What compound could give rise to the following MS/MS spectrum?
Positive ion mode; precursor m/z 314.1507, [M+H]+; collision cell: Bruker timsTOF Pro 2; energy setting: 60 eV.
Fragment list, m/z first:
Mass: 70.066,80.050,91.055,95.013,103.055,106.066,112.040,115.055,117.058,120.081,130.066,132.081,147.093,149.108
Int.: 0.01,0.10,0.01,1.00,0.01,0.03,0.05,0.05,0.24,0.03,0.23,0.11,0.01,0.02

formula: C17H19N3O3
smiles: O=C(NCCC(=O)N1CCCC1c1cccnc1)c1ccco1
